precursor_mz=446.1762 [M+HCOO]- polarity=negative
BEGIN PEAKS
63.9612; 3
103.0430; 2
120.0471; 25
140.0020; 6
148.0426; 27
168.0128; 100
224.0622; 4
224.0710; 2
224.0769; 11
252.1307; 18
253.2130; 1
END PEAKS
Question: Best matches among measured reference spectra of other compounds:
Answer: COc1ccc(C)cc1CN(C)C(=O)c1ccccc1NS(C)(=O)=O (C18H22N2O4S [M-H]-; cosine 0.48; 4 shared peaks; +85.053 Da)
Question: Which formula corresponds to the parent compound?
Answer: C21H27N3O3S
Question: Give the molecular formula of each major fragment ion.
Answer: 224.0769 C11H14NO2S-; 168.0128 C7H6NO2S-; 148.0426 C5H10NO2S-; 120.0471 C7H6NO-; 63.9612 O2S-
Question: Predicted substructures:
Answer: amide; aniline nitrogen; sulfonamide; benzene ring; piperidine
Question: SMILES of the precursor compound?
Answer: CN(C)c1cccc(C(=O)NCc2ccc(S(=O)(=O)N3CCCCC3)cc2)c1
Question: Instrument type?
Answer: Bruker timsTOF Pro 2
Question: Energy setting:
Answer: 60 eV
Question: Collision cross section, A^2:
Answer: 206.3
